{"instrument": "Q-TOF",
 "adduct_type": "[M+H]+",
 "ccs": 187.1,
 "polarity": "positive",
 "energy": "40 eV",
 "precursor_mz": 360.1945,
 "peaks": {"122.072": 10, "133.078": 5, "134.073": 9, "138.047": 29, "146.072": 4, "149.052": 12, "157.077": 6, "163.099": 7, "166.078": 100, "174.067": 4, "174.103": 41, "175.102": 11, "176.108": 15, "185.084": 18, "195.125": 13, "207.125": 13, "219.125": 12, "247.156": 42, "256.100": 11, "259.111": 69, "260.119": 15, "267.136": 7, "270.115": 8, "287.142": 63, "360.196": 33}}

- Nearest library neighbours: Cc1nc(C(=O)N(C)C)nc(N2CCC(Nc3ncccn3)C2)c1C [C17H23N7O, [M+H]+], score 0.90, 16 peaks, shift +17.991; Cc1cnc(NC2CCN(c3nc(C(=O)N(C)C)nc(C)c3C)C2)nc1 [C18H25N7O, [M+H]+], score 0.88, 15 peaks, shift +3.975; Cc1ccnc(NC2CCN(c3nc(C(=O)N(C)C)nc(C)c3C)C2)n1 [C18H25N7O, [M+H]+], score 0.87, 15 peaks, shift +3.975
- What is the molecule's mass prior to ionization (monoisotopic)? 359.1870
- Which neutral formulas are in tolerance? C17H22FN7O (+0.7 ppm), C15H31ClFNO5 (-0.7 ppm), C13H30FN3O5S (-5.0 ppm); 51 CHNOPSFCl formulas within 10 ppm
- Assigned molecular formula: C17H22FN7O
- SMILES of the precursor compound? Cc1nc(C(=O)N(C)C)nc(N2CCC(Nc3ncc(F)cn3)C2)c1C
- Proposed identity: 4-[(3R)-3-[(5-fluoropyrimidin-2-yl)amino]pyrrolidin-1-yl]-N,N,5,6-tetramethylpyrimidine-2-carboxamide
